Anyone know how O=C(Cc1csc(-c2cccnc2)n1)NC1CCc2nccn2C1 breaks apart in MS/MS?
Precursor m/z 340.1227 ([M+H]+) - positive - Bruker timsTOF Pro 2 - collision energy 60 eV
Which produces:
          mz       height          ion
======================================
    121.0764          999      C7H9N2+
     95.0604          645      C5H7N2+
     82.0525          524      C4H6N2+
    106.0526          508      C6H6N2+
    175.0331          417     C9H7N2S+
    119.0608          393      C7H7N2+
     70.9951          364
    164.0825          341    C8H10N3O+
     81.0446          327      C4H5N2+
    105.0450          127      C6H5N2+
     69.0448          117      C3H5N2+
    138.1027          116     C7H12N3+
    139.0867           97
    203.0279           81   C10H7N2OS+
     78.0340           53       C5H4N+
     94.0650           52       C6H8N+
Ion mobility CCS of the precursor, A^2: 172.4
